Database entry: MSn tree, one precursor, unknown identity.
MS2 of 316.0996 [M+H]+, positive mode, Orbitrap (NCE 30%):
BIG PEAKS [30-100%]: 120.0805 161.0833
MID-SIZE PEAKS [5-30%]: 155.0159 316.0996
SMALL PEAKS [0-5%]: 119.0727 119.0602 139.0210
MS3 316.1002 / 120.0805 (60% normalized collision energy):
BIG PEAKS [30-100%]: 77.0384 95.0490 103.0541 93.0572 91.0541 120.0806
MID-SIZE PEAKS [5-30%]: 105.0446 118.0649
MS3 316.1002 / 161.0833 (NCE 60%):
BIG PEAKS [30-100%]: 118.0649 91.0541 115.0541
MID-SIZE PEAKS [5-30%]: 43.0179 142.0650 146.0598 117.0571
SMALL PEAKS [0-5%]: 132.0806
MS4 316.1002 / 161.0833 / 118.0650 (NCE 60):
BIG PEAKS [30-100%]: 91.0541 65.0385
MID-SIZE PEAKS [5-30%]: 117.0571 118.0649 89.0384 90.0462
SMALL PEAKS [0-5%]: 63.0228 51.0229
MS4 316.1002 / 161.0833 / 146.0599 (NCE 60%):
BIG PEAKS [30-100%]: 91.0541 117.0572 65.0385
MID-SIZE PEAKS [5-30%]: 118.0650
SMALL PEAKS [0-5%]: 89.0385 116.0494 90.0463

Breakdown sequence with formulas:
C17H18NO3S+, minus C9H8O3S gives C8H10N+
C17H18NO3S+, minus C7H7O2S gives C10H11NO+, minus C2H3O gives C8H8N+
C17H18NO3S+, minus C7H7O2S gives C10H11NO+, minus CH3 gives C9H8NO+
formula: C17H17NO3S
smiles: Cc1ccc(S(=O)(=O)CC(=O)N2CCc3ccccc32)cc1
